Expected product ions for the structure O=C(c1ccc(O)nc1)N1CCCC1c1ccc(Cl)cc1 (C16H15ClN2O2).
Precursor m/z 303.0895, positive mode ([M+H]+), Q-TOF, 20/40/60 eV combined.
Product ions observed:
* Peak: 78.0340 / 9
* Peak: 94.0293 / 16
* Peak: 95.0370 / 20
* Peak: 106.0292 / 8
* Peak: 115.0547 / 9
* Peak: 122.0245 / 74
* Peak: 124.0401 / 40
* Peak: 125.0158 / 14
* Peak: 128.0620 / 13
* Peak: 129.0704 / 22
* Peak: 130.0779 / 25
* Peak: 165.0475 / 14
* Peak: 180.0578 / 50
* Peak: 182.0737 / 11
* Peak: 303.0894 / 100
